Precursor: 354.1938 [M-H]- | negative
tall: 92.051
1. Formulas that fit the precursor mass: C19H25N5O2 (+0.7 ppm), C14H31FN3O4P (-7.2 ppm), C17H24F3N5 (+7.6 ppm), C11H26FN7O5 (+8.8 ppm); 32 CHNOPSFCl formulas within 10 ppm
2. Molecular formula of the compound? C19H25N5O2
3. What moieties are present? amide; urea; benzene ring; piperidine; pyrazole
4. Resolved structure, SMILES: C1CC(C(=O)N(C)Cc2cnn(C)c2)CN(C(=O)Nc2ccccc2)C1
5. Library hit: N3-methyl-N3-[(1-methyl-1H-pyrazol-4-yl)methyl]-N1-phenylpiperidine-1,3-dicarboxamide
6. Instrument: Bruker timsTOF Pro 2
7. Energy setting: 40 eV
8. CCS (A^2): 183.8
